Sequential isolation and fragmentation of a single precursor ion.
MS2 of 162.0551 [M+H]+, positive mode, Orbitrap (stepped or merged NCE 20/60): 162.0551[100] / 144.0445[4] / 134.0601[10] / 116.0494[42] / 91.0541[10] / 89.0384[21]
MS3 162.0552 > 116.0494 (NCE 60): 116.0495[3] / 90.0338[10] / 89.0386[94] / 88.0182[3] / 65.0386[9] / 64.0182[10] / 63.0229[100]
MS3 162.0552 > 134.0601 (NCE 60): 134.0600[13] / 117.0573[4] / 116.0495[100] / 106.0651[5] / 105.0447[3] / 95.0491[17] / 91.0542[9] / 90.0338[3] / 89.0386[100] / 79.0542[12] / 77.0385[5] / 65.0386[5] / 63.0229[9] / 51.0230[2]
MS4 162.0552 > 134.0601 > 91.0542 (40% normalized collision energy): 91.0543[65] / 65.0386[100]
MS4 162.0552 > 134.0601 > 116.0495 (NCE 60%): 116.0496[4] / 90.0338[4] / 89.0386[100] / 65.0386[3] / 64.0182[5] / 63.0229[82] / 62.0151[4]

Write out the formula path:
C9H8NO2+ -(CH2O2)-> C8H6N+
C9H8NO2+ -(CO)-> C8H8NO+ -(CHNO)-> C7H7+
C9H8NO2+ -(CO)-> C8H8NO+ -(H2O)-> C8H6N+
What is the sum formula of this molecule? C9H7NO2
Chemical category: Organoheterocyclic compounds > Isoquinolines and derivatives
Canonical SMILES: c1cc(O)c2cc[nH]c(=O)c2c1
State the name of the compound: 1,5-isoquinolinediol
